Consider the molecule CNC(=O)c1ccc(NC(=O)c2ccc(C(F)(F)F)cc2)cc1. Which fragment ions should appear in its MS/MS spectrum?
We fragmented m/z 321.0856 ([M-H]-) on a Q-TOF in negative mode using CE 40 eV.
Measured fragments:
> 30 %: m/z 118.030	145.027
5–30 %: m/z 175.052	321.088
